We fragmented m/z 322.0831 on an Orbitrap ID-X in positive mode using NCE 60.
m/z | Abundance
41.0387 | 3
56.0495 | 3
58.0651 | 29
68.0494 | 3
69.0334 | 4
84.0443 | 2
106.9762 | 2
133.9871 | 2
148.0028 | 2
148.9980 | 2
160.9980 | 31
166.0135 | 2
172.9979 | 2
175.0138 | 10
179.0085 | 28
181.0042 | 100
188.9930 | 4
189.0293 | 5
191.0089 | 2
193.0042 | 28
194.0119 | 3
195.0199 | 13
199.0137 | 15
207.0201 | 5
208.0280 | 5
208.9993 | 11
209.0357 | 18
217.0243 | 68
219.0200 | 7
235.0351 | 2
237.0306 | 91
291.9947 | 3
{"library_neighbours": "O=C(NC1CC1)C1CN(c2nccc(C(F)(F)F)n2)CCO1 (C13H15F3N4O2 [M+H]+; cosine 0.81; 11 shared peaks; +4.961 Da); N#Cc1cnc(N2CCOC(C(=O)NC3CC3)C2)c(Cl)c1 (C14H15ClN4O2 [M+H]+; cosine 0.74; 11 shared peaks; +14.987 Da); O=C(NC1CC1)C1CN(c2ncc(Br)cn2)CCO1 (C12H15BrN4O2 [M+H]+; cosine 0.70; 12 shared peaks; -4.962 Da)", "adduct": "[M+H]+", "formula": "C12H14F3N3O2S", "fragments": "237.0306 C8H8F3N2OS+, 217.0243 C8H7F2N2OS+, 181.0042 C5H4F3N2S+, 160.9980 C5H3F2N2S+, 58.0651 C3H8N+", "smiles": "C1CC1NC(=O)C1CN(c2nc(C(F)(F)F)cs2)CCO1"}
